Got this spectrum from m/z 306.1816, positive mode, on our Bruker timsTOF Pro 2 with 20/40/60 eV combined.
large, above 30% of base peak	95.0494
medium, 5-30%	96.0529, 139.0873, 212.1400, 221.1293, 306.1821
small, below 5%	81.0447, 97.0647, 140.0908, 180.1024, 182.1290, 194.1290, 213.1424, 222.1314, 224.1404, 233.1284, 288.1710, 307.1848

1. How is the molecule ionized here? [M+H]+
2. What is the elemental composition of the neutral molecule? C16H23N3O3
3. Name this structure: (2R,3S)-2-[1-(2-methoxyethyl)-1H-pyrazol-4-yl]-N-[(2-methylfuran-3-yl)methyl]oxolan-3-amine
4. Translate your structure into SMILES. COCCn1cc(C2OCCC2NCc2ccoc2C)cn1
